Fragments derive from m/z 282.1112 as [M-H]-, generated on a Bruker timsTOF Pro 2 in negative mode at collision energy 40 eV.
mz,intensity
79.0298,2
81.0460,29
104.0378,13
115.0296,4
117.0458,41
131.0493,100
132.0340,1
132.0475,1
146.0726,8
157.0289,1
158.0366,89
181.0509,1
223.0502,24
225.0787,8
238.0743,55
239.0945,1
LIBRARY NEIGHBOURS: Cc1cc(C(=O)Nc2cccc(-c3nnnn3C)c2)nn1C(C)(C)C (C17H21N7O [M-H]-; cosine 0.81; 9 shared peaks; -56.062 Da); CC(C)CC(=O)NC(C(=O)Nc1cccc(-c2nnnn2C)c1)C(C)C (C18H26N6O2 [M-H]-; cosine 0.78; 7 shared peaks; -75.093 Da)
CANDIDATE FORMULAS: C13H13N7O (+1.1 ppm), C10H22FN3OS2 (-1.3 ppm), C7H15F2N7O3 (-6.9 ppm); 26 CHNOPSFCl formulas within 10 ppm
FORMULA: C13H13N7O
PRECURSOR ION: C13H12N7O-
FRAGMENTS: 81.0460 C4H5N2-
SMILES: Cn1cc(C(=O)Nc2cccc(-c3nnnn3C)c2)cn1
